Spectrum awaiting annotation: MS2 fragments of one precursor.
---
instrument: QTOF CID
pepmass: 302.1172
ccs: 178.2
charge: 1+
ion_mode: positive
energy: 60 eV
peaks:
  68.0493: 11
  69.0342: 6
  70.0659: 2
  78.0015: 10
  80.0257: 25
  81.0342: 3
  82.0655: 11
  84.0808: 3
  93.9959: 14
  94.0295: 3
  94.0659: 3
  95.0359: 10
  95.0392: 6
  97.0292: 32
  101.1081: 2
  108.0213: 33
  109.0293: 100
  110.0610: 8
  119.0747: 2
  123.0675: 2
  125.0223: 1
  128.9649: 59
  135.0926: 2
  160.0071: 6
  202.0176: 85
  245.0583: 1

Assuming [M+H]+, what neutral mass results? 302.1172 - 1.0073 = 301.1099 Da.
Tolerance 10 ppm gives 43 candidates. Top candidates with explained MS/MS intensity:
C10H13F2N7O2 +0.1 ppm, 86%
C12H19N3O4S +1.0 ppm, 100%
C10H21F2N3OS2 +1.7 ppm, 94%
C9H20FN3O5S -2.8 ppm, 97%
Scoring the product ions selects C12H19N3O4S (mass error +1.0 ppm, RDBE 5).
Candidate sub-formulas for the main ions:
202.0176 C7H8NO4S+, loss of C5H12N2
109.0293 C6H5O2+, loss of C6H15N3O2S
93.9959 CH4NO2S+, loss of C11H16N2O2
82.0655 C5H8N+, loss of C7H12N2O4S
68.0493 C4H6N+, loss of C8H14N2O4S
Which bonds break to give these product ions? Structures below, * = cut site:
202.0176 *C(=O)c1cc(S(=O)(=O)NC)oc1C
109.0293 *C(=O)c1cc(*)oc1C
93.9959 *S(=O)(=O)NC
82.0655 *CCCNCC*
The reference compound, CNS(=O)(=O)c1cc(C(=O)N2CCCNCC2)c(C)o1, has the formula C12H19N3O4S.
